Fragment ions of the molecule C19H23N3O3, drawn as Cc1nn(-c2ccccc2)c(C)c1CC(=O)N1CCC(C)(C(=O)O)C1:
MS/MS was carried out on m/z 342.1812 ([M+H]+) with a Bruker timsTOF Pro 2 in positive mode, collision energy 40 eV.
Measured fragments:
84.081 2 C5H10N+
112.076 2 C6H10NO+
144.082 6
185.108 100 C12H13N2+
213.103 11 C13H13N2O+
342.183 19 C19H24N3O3+
CCS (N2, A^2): 184.7
